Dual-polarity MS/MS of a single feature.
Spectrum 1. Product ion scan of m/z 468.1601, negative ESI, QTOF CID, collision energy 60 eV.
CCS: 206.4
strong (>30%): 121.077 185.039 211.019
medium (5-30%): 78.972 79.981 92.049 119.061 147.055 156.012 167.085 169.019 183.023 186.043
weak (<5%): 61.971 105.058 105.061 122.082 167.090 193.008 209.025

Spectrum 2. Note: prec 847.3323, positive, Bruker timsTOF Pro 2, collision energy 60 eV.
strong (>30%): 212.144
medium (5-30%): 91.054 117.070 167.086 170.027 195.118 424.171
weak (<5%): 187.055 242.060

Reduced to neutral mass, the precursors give 423.1619 from 468.1601 as [M+HCOO]-; 423.1625 from 847.3323 as [2M+H]+.
Which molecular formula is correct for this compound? C23H25N3O3S
MS2 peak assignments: from the [M+HCOO]- precursor, 185.039 C7H9N2O2S-, 183.023 C7H7N2O2S-, 156.012 C6H6NO2S-, 121.077 C7H9N2-, 79.981 H2NO2S-
What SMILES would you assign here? NS(=O)(=O)c1cccc(CNC(=O)NCCC(c2ccccc2)c2ccccc2)c1
